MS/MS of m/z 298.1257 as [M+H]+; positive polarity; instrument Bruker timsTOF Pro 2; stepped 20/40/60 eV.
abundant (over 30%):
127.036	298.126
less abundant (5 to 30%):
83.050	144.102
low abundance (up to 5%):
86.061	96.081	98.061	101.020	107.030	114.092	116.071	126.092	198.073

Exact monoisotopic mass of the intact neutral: 297.1176
m/z 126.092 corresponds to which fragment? C7H12NO+
Assigned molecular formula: C15H17F2NO3
Degrees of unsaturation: 7
Functional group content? amide, benzene ring, morpholine, aryl fluoride
Candidate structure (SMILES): O=C(Cc1cc(F)ccc1F)N1CCOCC12CCOC2
